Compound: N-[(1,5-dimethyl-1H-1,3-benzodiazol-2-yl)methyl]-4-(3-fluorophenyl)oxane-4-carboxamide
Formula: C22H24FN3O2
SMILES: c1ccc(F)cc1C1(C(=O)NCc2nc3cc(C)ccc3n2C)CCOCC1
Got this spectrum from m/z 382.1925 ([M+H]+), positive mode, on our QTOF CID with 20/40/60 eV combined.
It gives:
mass | 109.0453 | 117.0577 | 121.0453 | 123.0609 | 134.0530 | 135.0609 | 144.0686 | 146.0529 | 149.0765 | 159.0921 | 161.0767 | 176.1190 | 179.0871 | 382.1938
intensity | 24 | 2 | 4 | 6 | 2 | 7 | 2 | 5 | 22 | 79 | 9 | 3 | 7 | 100
ion | C7H6F+ | - | C8H6F+ | C8H8F+ | C9H7F+ | C9H8F+ | C9H8N2+ | C10H7F+ | C10H10F+ | C10H11N2+ | C11H10F+ | - | C11H12FO+ | C22H25FN3O2+
